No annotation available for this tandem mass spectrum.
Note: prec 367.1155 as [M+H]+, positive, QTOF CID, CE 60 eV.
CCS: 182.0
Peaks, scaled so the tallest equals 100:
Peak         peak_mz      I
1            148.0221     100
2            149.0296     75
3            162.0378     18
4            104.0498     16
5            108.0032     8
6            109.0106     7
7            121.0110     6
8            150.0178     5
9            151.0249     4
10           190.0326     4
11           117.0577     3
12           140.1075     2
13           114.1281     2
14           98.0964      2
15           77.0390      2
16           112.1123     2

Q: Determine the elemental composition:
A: C17H22N2O3S2
Q: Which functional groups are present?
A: amide, benzene ring, thiazole, long alkyl chain
Q: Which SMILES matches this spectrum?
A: O=C(CS(=O)(=O)Cc1nc2ccccc2s1)N1CCCCCCC1
